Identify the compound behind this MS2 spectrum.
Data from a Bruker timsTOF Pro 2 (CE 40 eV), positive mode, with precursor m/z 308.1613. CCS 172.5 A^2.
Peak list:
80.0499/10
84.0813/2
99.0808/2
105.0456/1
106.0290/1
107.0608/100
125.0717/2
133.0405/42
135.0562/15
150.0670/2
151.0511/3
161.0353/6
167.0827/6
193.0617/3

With [M+H]+ as the ion type, we get M = 308.1613 - 1.0073 = 307.1540.
Of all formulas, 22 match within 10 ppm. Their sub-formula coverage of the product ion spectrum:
C15H21N3O4 +2.7 ppm, 100%
C13H18FN7O -5.4 ppm, 91%
C9H22N7O3P +6.0 ppm, 62%
C15H22ClN5 -7.7 ppm, 66%
Alternative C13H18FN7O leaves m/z 161.0353 unexplained; C15H21N3O4 annotates it as C8H5N2O2+.
Formula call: C15H21N3O4 | +2.7 ppm | RDBE 7
The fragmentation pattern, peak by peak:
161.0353 C8H5N2O2+, loss of C7H17NO2
135.0562 C7H7N2O+, loss of C8H15NO3
133.0405 C7H5N2O+, loss of C8H17NO3
107.0608 C6H7N2+, loss of C9H15NO4
80.0499 C5H6N+, loss of C10H16N2O4
Assign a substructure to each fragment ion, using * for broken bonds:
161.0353 *C(=O)Cc1cccc(NC(*)=O)n1
107.0608 *Cc1cccc(N*)n1
Conclusion: methyl 2-[6-({[1-(methoxymethyl)cyclobutyl]carbamoyl}amino)pyridin-2-yl]acetate, C15H21N3O4, COCC1(NC(=O)Nc2cccc(CC(=O)OC)n2)CCC1.
